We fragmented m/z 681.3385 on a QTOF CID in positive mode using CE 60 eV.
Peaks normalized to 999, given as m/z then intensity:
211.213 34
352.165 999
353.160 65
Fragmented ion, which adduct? [2M+Na]+
What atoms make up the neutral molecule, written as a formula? C18H23N3O3
Number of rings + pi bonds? 9
